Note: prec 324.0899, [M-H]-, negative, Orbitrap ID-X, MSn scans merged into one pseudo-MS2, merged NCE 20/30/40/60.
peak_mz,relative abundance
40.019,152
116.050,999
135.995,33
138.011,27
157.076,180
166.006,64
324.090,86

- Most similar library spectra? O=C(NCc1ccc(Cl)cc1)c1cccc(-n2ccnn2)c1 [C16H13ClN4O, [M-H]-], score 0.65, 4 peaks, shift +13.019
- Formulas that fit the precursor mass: C12H17F2NO7 (-0.4 ppm), C13H16ClF4N3 (+0.9 ppm), C18H16ClN3O (-3.1 ppm); 30 CHNOPSFCl formulas within 5 ppm
- Assigned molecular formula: C18H16ClN3O
- Interpreted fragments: 157.076 C10H9N2-; 116.050 C8H6N-; 40.019 C2H2N-
- Compound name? N-[(4-CHLOROPHENYL)METHYL]-3-METHYL-1-PHENYL-1H-PYRAZOLE-5-CARBOXAMIDE
- Structure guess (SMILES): Cc1cc(C(=O)NCc2ccc(Cl)cc2)n(-c2ccccc2)n1
